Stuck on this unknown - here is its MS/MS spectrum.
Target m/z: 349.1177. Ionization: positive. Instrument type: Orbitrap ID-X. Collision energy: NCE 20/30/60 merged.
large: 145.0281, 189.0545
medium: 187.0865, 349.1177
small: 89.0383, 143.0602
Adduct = [M+H]+
Formula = C20H16N2O4
Name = 2-(2-methyl-4-oxo-3(4H)-quinazolinyl)ethyl 1-benzofuran-2-carboxylate
Smiles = c1c(C(=O)OCCn2c(C)nc3ccccc3c2=O)oc2ccccc12
